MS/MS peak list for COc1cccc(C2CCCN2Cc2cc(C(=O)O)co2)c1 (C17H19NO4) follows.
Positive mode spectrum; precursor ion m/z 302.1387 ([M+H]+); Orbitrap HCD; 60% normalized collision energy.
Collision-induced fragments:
mass_to_charge 51.0228; abundance 12.4; id C4H3+
mass_to_charge 69.0332; abundance 5.4; id C4H5O+
mass_to_charge 79.0175; abundance 25.1; id C5H3O+
mass_to_charge 91.0539; abundance 4.9; id C7H7+
mass_to_charge 97.0281; abundance 3.8; id C5H5O2+
mass_to_charge 107.0125; abundance 57.1; id C6H3O2+
mass_to_charge 121.0645; abundance 3.4; id C8H9O+
mass_to_charge 125.0230; abundance 100.0; id C6H5O3+
mass_to_charge 144.0567; abundance 4.6; id C10H8O+
mass_to_charge 146.0724; abundance 3.3; id C10H10O+
mass_to_charge 176.1068; abundance 2.2; id C11H14NO+
